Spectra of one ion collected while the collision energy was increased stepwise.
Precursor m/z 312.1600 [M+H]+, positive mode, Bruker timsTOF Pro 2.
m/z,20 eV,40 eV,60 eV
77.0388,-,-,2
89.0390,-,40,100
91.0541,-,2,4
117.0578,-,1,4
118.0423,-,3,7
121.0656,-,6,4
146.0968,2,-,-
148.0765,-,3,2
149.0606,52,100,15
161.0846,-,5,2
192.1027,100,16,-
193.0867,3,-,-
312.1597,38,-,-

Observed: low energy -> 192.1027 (C11H14NO2+) base peak; high energy -> 89.0390 (C7H5+) base peak.
Q: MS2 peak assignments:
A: 192.1027 C11H14NO2+, 149.0606 C9H9O2+, 89.0390 C7H5+
Q: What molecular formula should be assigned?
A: C19H21NO3
Q: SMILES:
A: COCc1ccc(C(=O)N2CCOCC2c2ccccc2)cc1
